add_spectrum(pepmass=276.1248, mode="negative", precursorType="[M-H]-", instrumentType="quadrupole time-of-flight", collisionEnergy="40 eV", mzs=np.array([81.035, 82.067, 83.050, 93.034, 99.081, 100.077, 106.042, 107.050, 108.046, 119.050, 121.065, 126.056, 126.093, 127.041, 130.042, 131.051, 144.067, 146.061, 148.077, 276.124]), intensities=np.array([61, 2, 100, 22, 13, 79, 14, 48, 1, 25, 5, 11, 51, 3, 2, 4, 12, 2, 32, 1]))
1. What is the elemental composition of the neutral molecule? C15H19NO4
2. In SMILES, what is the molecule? O=C(O)CCCCC(=O)NC1COc2ccccc2C1
